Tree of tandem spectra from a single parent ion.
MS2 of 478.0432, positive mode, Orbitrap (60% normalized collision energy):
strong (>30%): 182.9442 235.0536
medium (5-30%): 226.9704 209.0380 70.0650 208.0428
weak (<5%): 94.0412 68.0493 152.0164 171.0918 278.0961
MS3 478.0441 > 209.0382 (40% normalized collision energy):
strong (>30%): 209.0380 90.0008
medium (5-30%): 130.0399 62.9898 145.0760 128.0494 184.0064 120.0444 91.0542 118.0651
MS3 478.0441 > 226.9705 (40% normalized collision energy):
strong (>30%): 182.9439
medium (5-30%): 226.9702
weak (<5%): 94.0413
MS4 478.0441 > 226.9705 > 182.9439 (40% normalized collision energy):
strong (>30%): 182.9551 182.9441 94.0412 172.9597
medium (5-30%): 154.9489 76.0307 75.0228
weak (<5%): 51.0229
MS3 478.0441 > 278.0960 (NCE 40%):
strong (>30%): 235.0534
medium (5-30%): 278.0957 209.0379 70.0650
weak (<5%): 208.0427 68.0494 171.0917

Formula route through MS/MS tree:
C20H21BrN3O4S+ -(C11H12BrNO2)-> C9H9N2O2S+
C20H21BrN3O4S+ -(C11H13N3O2S)-> C9H8BrO2+ -(C2H4O)-> C7H4BrO+
C20H21BrN3O4S+ -(C7H5BrO2)-> C13H16N3O2S+
PRECURSOR_TYPE: [M+H]+
Best-fit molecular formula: C20H20BrN3O4S
Compound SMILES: O=C(OCCN1CCN(C2=NS(=O)(=O)c3ccccc32)CC1)c1ccccc1Br
